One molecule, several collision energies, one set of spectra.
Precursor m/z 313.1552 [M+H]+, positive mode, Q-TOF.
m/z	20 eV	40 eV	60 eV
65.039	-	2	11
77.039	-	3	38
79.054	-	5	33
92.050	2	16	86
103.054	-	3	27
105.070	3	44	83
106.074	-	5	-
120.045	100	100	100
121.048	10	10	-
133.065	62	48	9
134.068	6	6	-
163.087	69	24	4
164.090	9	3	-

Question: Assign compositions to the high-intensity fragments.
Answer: 163.087 C9H11N2O+, 133.065 C9H9O+, 120.045 C7H6NO+, 105.070 C8H9+, 103.054 C8H7+, 92.050 C6H6N+, 79.054 C6H7+, 77.039 C6H5+
Question: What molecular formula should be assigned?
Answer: C18H20N2O3
Question: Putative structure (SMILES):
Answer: Cc1ccc(C)c(C(=O)Nc2ccc(C(=O)NCCO)cc2)c1
Question: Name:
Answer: N-{4-[(2-hydroxyethyl)carbamoyl]phenyl}-2,5-dimethylbenzamide
